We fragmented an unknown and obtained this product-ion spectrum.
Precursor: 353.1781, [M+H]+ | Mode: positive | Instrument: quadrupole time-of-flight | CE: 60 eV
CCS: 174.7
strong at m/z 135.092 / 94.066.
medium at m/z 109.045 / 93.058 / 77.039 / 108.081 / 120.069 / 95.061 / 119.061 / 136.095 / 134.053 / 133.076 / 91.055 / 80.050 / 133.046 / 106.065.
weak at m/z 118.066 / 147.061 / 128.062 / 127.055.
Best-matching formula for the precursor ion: C20H22FN4O+
Annotation, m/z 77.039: C6H5+
Indicative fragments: 109.045 = fluorobenzyl; 77.039 = phenyl
Which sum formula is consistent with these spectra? C20H21FN4O
How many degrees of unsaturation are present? 12
Molecule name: 6-{3-[1-(5-fluoro-2-methylphenyl)cyclopropyl]-1,2,4-oxadiazol-5-yl}-1-methyl-4,5,6,7-tetrahydro-1H-indazole
Which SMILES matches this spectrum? Cc1ccc(F)cc1C1(c2noc(C3CCc4cnn(C)c4C3)n2)CC1
